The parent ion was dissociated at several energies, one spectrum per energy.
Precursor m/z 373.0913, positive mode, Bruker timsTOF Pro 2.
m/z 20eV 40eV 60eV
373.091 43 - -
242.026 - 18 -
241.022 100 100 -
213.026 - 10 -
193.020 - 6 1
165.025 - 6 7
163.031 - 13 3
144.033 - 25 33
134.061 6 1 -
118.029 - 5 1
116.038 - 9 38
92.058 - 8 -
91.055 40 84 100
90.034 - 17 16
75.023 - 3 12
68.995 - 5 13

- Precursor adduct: [M+H]+
- Major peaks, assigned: 91.055 C7H7+, 75.023 C6H3+, 68.995 CF3+
- What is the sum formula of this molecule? C18H11F3N4O2
- Translate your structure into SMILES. FC(F)(F)c1nc(-c2ccc(-c3nc(Cc4ccccc4)no3)cc2)no1
